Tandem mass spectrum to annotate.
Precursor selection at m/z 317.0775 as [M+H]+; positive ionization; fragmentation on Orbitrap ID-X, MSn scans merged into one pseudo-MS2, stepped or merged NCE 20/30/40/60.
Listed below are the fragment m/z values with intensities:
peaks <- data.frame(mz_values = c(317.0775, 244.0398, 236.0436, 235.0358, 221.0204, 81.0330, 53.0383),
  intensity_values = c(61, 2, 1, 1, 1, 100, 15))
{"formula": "C16H16N2OS2", "smiles": "CC1CCc2c(sc3ncnc(SCc4ccco4)c23)C1"}
